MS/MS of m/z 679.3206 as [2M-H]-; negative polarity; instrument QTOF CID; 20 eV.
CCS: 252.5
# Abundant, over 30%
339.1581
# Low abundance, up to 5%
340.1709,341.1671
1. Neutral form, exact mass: 340.1648
2. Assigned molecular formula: C17H20N6O2
3. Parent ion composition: C34H39N12O4-
